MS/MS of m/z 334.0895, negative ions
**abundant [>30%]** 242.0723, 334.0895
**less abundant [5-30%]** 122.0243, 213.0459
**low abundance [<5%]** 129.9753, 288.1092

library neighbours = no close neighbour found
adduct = [M-H]-
candidate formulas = C12H21N3O4S2 (-1.7 ppm), C18H16F3NS (+3.6 ppm), C10H22ClNO9 (-4.6 ppm); 41 CHNOPSFCl formulas within 5 ppm
formula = C12H21N3O4S2
smiles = CN=S(=O)(c1ccc(NS(=O)(=O)CCOC)cc1)N(C)C
name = 4-(2-methoxyethanesulfonamido)-N,N,N-trimethylbenzene-1-sulfonoimidamide
instrument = Orbitrap ID-X
collision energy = NCE 20%
